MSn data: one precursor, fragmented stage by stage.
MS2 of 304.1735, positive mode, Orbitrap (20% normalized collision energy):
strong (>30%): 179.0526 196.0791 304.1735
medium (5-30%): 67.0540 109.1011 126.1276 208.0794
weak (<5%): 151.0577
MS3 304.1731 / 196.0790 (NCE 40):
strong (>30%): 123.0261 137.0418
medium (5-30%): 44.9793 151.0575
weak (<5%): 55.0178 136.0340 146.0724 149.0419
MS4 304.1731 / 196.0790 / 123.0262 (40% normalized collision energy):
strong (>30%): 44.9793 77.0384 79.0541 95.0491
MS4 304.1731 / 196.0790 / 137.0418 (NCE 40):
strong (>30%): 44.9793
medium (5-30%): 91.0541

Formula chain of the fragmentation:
C18H26NOS+, minus C8H12 gives C10H14NOS+, minus C3H7NO gives C7H7S+
C18H26NOS+, minus C8H12 gives C10H14NOS+, minus C2H5NO gives C8H9S+
- Ionization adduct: [M+H]+
- State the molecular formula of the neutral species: C18H25NOS
- Identify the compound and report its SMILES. Cc1ccc(SCCC(=O)NCCC2=CCCCC2)cc1
